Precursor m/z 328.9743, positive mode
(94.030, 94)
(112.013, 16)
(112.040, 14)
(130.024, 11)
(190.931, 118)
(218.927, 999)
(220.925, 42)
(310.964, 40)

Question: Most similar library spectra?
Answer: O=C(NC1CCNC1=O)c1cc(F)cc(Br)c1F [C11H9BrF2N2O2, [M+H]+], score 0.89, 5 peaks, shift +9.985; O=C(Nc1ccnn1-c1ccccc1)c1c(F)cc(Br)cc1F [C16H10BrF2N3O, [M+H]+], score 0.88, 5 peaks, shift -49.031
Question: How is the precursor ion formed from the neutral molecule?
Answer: [M+H]+
Question: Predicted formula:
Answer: C12H7BrF2N2O2
Question: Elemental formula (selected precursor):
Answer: C12H8BrF2N2O2+
Question: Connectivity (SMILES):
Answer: O=C(Nc1ncccc1O)c1cc(F)c(F)cc1Br
Question: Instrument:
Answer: Bruker timsTOF Pro 2
Question: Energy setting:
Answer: 40 eV
Question: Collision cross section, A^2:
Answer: 156.6
